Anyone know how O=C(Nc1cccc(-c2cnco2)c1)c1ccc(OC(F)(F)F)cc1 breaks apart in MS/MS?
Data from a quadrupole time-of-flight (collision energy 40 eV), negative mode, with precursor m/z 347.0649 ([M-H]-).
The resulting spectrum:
84.991 100
185.037 30
347.067 23
157.041 14
161.023 13
143.026 9
260.059 8
279.051 6
